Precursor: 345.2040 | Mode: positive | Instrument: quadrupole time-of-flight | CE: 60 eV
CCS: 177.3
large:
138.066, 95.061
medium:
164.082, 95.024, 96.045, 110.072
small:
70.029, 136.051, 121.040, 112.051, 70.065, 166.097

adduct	[M+H]+
candidate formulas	C17H24N6O2 (+1.9 ppm), C12H25ClN10 (+4.4 ppm), C12H22F2N10 (-8.6 ppm); 39 CHNOPSFCl formulas within 10 ppm
formula	C17H24N6O2
smiles	n1c(OCC)ccnc1N1CCN(C(=O)CCc2cnn(C)c2)CC1
